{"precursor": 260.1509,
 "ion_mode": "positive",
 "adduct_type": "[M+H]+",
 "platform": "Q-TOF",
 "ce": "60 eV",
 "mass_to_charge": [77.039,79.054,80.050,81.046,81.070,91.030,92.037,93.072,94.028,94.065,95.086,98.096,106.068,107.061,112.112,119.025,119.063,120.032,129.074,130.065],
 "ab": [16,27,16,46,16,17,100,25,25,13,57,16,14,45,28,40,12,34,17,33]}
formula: C13H17N5O
rdbe: 8
smiles: CC1CCC(C)(C)N1C(=O)c1ccc2nnnn2c1
